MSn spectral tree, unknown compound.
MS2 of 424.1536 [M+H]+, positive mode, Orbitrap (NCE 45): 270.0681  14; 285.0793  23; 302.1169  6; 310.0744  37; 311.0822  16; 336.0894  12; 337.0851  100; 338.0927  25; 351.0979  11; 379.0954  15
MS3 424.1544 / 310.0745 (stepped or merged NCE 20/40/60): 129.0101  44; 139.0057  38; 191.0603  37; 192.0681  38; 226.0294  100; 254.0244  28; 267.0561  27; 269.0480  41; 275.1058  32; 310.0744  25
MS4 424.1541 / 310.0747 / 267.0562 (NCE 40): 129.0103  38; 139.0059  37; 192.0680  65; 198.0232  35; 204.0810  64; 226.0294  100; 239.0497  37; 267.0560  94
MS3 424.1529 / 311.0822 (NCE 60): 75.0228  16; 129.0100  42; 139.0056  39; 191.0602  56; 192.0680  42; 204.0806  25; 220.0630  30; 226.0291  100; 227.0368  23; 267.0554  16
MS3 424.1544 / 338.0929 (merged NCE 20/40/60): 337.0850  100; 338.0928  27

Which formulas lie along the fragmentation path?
C22H23ClN5O2+, minus C5H10N2O gives C17H13ClN3O+
formula: C22H22ClN5O2
class: Organoheterocyclic compounds > Benzodiazepines > 1,4-benzodiazepines
smiles: CCNC(=O)CC1N=C(c2ccc(Cl)cc2)c2cc(OC)ccc2-n2c(C)nnc21
